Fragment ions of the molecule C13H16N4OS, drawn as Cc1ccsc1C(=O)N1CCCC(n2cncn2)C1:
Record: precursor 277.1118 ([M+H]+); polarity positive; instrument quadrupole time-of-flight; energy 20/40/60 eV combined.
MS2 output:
97.011 | 7 / 125.006 | 100 / 208.080 | 30 / 277.113 | 4
